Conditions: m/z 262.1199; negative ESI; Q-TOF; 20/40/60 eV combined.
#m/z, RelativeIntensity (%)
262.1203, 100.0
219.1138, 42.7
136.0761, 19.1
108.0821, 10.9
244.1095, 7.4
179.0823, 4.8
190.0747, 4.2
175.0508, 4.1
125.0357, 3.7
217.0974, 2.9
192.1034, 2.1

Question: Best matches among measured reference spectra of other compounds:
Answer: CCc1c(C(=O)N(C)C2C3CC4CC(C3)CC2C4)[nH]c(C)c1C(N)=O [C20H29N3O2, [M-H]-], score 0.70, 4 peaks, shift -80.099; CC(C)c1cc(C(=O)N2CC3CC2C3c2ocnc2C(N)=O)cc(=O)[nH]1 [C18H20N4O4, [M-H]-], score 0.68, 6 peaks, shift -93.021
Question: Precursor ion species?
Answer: [M-H]-
Question: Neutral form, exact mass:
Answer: 263.1270
Question: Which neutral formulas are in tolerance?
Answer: C13H17N3O3 (+0.7 ppm), C11H19F2N3S (+1.5 ppm), C8H18ClN7O (+4.0 ppm), C11H22NO4P (-5.6 ppm), C12H22ClNO3 (-6.3 ppm); 12 CHNOPSFCl formulas within 10 ppm
Question: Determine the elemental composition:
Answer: C13H17N3O3
Question: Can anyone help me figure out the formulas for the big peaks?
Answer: 244.1095 C13H14N3O2-; 219.1138 C12H15N2O2-; 190.0747 C10H10N2O2-; 179.0823 C9H11N2O2-; 175.0508 C9H7N2O2-; 136.0761 C8H10NO-; 125.0357 C5H5N2O2-; 108.0821 C7H10N-
Question: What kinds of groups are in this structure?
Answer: amide, pyridine
Question: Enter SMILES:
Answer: c1c(C(=O)NC2(C(N)=O)CC2)cc(O)nc1C(C)C
